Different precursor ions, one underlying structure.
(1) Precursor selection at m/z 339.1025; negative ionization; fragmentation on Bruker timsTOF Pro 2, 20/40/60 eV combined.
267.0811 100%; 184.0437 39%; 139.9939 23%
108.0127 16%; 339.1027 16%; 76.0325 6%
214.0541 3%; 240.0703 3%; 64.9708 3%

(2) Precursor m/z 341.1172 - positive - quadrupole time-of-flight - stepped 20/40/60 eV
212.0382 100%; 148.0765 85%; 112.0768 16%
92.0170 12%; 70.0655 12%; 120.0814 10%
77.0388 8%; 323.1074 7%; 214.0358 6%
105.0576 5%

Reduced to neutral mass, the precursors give 340.1098 from 339.1025 as [M-H]-, 340.1099 from 341.1172 as [M+H]+.
1. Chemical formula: C15H20N2O5S
2. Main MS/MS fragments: from the [M-H]- precursor, 267.0811 C12H15N2O3S-, 184.0437 C8H10NO2S-, 139.9939 C6H4O2S-, 108.0127 C2H6NO2S-, 76.0325 C6H4-
3. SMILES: CN(C)S(=O)(=O)c1ccc(C(=O)N(CCC(=O)O)C2CC2)cc1
